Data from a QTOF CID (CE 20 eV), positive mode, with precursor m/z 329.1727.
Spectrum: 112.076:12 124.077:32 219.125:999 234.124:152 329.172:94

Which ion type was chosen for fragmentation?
[M+H]+
Which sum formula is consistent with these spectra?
C16H20N6O2
Propose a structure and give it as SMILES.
O=C(Nc1ncccn1)C1CCN(Cc2nc(C3CC3)no2)CC1
